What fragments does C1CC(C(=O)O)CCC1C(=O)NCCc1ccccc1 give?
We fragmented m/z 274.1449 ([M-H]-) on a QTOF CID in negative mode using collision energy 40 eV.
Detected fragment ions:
- major: 91.055 [C7H7-]
- moderate: 109.064 [C7H9O-], 135.045 [C8H7O2-], 152.071 [C8H10NO2-], 153.054 [C8H9O3-], 214.087, 274.144 [C16H20NO3-]
CCS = 181.4
